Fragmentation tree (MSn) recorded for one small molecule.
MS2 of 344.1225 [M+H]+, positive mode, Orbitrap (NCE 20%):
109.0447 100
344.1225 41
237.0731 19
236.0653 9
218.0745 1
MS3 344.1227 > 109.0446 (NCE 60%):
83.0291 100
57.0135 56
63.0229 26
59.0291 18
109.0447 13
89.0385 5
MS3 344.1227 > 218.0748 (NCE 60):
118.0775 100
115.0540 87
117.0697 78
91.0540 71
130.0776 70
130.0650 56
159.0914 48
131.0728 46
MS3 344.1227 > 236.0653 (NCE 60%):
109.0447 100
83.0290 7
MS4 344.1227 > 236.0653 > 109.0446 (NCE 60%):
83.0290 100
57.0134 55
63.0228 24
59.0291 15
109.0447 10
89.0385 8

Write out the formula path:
C18H19FN3OS+ -(C11H13N3OS)-> C7H6F+
C18H19FN3OS+ -(C7H7FO)-> C11H12N3S+
C18H19FN3OS+ -(C7H8O)-> C11H11FN3S+ -(C4H5N3S)-> C7H6F+
Which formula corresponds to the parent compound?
C18H18FN3OS
Connectivity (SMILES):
Cc1ccccc1OCc1nnc(SCc2ccc(F)cc2)n1C
